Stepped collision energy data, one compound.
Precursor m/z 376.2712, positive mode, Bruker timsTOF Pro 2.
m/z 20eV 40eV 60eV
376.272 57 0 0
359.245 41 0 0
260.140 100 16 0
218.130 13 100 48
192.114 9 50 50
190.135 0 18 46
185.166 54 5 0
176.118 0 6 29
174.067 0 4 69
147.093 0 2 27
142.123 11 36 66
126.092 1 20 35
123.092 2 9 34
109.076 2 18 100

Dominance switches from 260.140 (C14H18N3O2+) to 109.076 (C6H9N2+) across the collision energy range.
1. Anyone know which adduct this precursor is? [M+H]+
2. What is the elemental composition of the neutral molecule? C20H33N5O2
3. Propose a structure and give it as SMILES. CCn1cc(C2NC(=O)CCC2NC(C)CC(=O)N2CCCCCC2)cn1
